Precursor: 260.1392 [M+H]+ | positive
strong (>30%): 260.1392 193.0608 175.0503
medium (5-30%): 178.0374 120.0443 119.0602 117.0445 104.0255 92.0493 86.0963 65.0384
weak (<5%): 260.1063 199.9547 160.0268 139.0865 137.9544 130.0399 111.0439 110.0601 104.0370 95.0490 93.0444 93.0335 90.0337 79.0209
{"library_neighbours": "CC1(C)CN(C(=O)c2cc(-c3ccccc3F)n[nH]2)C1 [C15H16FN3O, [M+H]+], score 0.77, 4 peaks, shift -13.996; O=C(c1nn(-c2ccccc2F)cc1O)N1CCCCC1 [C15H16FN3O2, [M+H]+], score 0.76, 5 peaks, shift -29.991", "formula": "C14H17N3O2", "fragments": "175.0503 C9H7N2O2+; 119.0602 C7H7N2+; 92.0493 C6H6N+; 86.0963 C5H12N+; 65.0384 C5H5+", "neutral_losses": "C5H11N (piperidine) to 175.0503", "smiles": "COc1cccc2c(C(=O)N3CCCCC3)n[nH]c12", "instrument": "Orbitrap ID-X", "collision_energy": "merged NCE 20/30/60"}
